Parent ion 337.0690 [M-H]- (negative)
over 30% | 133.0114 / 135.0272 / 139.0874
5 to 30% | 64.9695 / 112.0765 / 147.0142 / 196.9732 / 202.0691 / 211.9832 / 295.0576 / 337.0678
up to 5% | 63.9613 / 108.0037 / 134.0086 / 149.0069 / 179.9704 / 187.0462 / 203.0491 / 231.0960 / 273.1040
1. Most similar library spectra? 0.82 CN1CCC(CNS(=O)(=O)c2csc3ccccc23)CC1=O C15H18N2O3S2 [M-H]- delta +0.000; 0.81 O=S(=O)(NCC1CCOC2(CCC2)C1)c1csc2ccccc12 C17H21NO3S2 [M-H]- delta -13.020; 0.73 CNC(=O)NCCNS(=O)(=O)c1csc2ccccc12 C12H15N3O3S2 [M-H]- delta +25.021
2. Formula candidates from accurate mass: C7H20ClFN6O2S2 (+0.3 ppm), C15H18N2O3S2 (+1.2 ppm), C10H10F4N6O3 (+3.6 ppm); 108 CHNOPSFCl formulas within 10 ppm
3. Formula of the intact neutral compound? C15H18N2O3S2
4. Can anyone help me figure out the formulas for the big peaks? 295.0576 C13H15N2O2S2-, 211.9832 C8H6NO2S2-, 196.9732 C8H5O2S2-, 139.0874 C7H11N2O-, 135.0272 C8H7S-, 133.0114 C8H5S-, 112.0765 C6H10NO-, 64.9695 HO2S-
5. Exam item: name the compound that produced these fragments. N-[(1-acetylpyrrolidin-3-yl)methyl]-1-benzothiophene-3-sulfonamide
6. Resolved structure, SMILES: CC(=O)N1CCC(CNS(=O)(=O)c2csc3ccccc23)C1
7. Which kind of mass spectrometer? Bruker timsTOF Pro 2
8. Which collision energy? 40 eV
9. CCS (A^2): 189.3
